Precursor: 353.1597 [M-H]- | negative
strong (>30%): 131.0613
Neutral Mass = 354.1667
Formula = C17H21F3N4O
Smiles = O=C(Cc1n[nH]c2ccccc12)NCC1CCN(CC(F)(F)F)CC1
Instrument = Bruker timsTOF Pro 2
Collision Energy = 40 eV
Ccs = 179.2
